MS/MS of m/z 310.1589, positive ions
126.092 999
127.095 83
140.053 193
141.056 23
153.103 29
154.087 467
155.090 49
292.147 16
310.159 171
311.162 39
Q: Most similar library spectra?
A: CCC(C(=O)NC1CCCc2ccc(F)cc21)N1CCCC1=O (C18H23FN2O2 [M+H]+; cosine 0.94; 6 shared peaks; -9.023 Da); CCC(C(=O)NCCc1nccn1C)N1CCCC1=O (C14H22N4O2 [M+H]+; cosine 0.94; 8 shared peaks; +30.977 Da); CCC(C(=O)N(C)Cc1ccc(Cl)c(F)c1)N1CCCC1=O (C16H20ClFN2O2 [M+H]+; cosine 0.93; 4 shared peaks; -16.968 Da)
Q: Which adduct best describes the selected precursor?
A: [M+H]+
Q: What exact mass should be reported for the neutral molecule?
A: 309.1511
Q: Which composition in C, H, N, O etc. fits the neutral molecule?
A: C15H23N3O2S
Q: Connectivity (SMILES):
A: CCC(NC(=O)C(CC)N1CCCC1=O)c1ncc(C)s1
Q: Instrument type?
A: Bruker timsTOF Pro 2
Q: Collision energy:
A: 20 eV
Q: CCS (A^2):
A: 170.0
